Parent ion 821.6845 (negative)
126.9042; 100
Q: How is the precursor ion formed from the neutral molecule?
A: [M+HCOO]-
Q: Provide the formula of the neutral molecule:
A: C15H11I4NO4
Q: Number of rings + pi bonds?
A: 9
Q: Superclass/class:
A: Carboxylic acids and derivatives / Amino acids, peptides, and analogues
Q: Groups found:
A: carboxylic acid, phenol, primary amine, benzene ring
Q: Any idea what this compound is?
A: L-thyroxine
Q: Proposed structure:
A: NC(Cc1cc(I)c(Oc2cc(I)c(O)c(I)c2)c(I)c1)C(=O)O
Q: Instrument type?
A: Orbitrap ID-X
Q: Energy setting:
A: merged NCE 15/20/60
